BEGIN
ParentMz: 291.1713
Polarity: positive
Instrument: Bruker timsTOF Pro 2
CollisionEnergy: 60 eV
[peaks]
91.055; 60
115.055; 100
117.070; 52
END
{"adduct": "[M+H]+", "neutral_mass": "290.1630", "precursor_ion": "C16H23N2O3+", "fragments": "117.070 C9H9+, 115.055 C9H7+, 91.055 C7H7+", "diagnostic_ions": "91.055 = benzyl/tropylium", "formula": "C16H22N2O3", "rdbe": "7", "groups": "amide; tertiary amine; benzene ring; morpholine", "smiles": "CC1CN(Cc2cccc3c2CCOC3)CC(C(N)=O)O1"}
